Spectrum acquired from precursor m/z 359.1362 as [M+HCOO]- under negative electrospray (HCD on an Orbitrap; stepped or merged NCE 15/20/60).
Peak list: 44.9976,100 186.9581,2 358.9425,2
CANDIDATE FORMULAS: C16H18N4O3 (+0.3 ppm), C9H24ClN6O2P (-2.2 ppm), C10H24Cl2N6O (-2.8 ppm), C12H22F3N2O2P (+2.9 ppm), C10H19N8O2P (+3.6 ppm); 21 CHNOPSFCl formulas within 5 ppm
FORMULA: C16H18N4O3
CLASS: Phenylpropanoids and polyketides / Coumarins and derivatives
GROUPS: tertiary amine, benzene ring, morpholine
SMILES: O=c1oc2ccccc2c2c1nnn2CCCN1CCOCC1
